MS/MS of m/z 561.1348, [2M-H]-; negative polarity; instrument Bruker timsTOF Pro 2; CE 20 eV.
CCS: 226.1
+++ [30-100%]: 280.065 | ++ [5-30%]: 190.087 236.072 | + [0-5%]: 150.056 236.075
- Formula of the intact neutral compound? C13H15NO4S
- Which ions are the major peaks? 280.065 C13H14NO4S-; 190.087 C11H12NO2-
- SMILES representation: O=C(COc1ccccc1)NC1(C(=O)O)CCSC1
- Best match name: 3-(2-phenoxyacetamido)thiolane-3-carboxylic acid
